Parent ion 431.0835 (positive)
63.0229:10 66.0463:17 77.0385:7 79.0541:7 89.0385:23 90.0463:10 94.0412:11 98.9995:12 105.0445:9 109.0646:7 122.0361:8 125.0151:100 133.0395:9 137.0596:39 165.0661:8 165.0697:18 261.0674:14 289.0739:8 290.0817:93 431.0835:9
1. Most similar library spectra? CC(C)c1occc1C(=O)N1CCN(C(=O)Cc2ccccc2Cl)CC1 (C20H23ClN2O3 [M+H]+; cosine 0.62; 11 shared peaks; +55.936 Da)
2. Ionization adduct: [M+H]+
3. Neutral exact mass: 430.0754
4. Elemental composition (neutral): C21H19ClN2O4S
5. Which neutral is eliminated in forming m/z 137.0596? C13H11ClN2O2S
6. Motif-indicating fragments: 125.0151 = chlorobenzyl; 77.0385 = phenyl
7. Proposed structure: COc1cccc(C=NNS(=O)(=O)c2ccccc2)c1OCc1cccc(Cl)c1
8. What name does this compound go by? N'-{2-[(3-chlorobenzyl)oxy]-3-methoxybenzylidene}benzenesulfonohydrazide
9. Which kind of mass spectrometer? Orbitrap ID-X, MSn scans merged into one pseudo-MS2
10. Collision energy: NCE 20/30/40/60 merged
